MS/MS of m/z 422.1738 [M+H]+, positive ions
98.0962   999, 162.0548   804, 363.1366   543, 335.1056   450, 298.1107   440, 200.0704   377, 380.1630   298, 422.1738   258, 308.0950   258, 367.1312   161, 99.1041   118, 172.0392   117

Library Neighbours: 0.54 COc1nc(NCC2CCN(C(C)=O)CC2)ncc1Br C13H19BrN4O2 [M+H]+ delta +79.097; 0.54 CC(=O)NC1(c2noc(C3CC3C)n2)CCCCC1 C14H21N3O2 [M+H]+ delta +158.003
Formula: C20H27N3O5S
Smiles: CC(=O)Nc1onc(CC)c1-c1ccc(OC)c(S(=O)(=O)N2CCC(C)CC2)c1
Name: N-(3-ETHYL-4-{4-METHOXY-3-[(4-METHYLPIPERIDIN-1-YL)SULFONYL]PHENYL}-1,2-OXAZOL-5-YL)ACETAMIDE
Instrument: Orbitrap ID-X
Collision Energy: NCE 30
